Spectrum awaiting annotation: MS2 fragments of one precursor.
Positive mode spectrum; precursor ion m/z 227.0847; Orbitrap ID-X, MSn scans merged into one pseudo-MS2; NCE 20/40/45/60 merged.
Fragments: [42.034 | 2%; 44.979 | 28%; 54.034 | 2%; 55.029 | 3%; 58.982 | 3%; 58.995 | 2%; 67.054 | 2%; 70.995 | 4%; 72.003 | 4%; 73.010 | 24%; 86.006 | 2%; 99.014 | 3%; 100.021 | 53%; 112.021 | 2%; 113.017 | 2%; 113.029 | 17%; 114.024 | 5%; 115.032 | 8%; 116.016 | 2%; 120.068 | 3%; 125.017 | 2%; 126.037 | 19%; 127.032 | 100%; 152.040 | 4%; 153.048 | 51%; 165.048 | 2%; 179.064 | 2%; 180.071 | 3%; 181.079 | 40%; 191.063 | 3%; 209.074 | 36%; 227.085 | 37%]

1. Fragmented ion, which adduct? [M+H]+
2. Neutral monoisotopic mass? 226.0776
3. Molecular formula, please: C10H14N2O2S
4. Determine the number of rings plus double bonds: 5
5. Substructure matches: carboxylic acid, piperidine, thiazole
6. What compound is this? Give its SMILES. Cc1csc(N2CCC(C(=O)O)CC2)n1
7. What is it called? 1-(4-methyl-1,3-thiazol-2-yl)piperidine-4-carboxylic acid
